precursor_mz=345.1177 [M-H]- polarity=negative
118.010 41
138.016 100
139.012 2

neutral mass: 346.1241
formula: C17H16F2N4O2
precursor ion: C17H15F2N4O2-
fragments: 138.016 C7H2F2N-
smiles: N#Cc1cc(F)c(C(=O)NCC2CCCOC2c2ccn[nH]2)c(F)c1
instrument: Bruker timsTOF Pro 2
collision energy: 40 eV
ccs: 178.1
